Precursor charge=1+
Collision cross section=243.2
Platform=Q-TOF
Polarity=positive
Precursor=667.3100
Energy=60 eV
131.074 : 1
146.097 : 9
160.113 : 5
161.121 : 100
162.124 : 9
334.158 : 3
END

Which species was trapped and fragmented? [2M+H]+
Which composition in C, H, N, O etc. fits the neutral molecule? C17H23N3O2S
Present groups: aniline nitrogen; sulfonamide; benzene ring; imidazole
Translate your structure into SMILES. CCc1cccc2c1N(S(=O)(=O)c1cn(C(C)C)cn1)CCC2
